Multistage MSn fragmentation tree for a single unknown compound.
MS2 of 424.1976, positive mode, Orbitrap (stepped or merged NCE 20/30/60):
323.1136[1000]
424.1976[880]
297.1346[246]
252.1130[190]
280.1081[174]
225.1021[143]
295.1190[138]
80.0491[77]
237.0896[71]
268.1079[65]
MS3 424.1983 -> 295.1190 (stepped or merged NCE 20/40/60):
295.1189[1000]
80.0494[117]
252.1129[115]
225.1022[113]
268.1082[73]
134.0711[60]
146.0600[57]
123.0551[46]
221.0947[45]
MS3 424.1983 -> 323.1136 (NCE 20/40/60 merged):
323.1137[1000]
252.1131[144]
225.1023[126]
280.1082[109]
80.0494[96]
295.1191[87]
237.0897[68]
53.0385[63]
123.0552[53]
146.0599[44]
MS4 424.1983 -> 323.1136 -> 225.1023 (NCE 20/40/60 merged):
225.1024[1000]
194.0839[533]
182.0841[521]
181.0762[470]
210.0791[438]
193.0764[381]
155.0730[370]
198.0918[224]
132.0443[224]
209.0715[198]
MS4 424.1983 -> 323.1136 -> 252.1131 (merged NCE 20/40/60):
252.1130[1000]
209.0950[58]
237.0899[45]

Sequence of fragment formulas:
C22H26N5O4+ -(C6H11NO2)-> C16H15N4O2+
C22H26N5O4+ -(C5H11NO)-> C17H15N4O3+ -(C2HNO2)-> C15H14N3O+
Q: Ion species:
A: [M+H]+
Q: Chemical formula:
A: C22H25N5O4
Q: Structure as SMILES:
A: COc1ccc(-c2cc3nc4c(c(=O)n3[nH]2)CCN(C(=O)NCC2CCCO2)C4)cc1
